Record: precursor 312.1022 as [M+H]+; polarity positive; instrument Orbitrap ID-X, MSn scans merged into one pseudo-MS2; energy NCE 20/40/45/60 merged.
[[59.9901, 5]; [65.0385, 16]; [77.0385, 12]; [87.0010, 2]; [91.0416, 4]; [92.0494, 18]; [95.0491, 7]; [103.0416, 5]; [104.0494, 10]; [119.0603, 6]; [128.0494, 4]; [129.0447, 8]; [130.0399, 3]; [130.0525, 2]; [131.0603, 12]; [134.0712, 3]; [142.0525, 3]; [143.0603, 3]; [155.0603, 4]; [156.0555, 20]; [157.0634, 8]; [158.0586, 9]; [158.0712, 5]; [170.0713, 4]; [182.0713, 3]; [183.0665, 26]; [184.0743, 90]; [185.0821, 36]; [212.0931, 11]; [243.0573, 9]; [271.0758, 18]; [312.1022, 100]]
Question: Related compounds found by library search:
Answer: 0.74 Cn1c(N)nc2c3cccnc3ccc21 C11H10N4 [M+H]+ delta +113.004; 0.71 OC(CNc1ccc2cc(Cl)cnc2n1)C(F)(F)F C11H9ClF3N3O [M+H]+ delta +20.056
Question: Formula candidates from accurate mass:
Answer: C14H13N7S (-1.3 ppm), C13H23ClFNS2 (+1.5 ppm), C18H14FNO3 (-2.7 ppm), C11H19FNO6P (+4.9 ppm), C11H14FN7OS (-4.9 ppm); 24 CHNOPSFCl formulas within 5 ppm
Question: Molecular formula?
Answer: C14H13N7S
Question: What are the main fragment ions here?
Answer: 271.0758 C12H11N6S+; 156.0555 C9H6N3+; 77.0385 C6H5+
Question: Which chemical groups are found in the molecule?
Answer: thioether, benzene ring, pyrazole
Question: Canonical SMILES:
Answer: CC1=Nn2c(nnc2-c2cnn(-c3ccccc3)c2N)SC1
